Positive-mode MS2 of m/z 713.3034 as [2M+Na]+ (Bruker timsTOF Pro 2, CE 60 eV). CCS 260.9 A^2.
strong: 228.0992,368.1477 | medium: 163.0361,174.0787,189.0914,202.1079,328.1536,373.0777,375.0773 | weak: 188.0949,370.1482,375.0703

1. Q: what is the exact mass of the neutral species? 345.1576
2. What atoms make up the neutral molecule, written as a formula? C19H23NO5
3. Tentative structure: C1C(C(=O)O)CCC1C(=O)N1CCCC1c1cccc2c1OCCO2
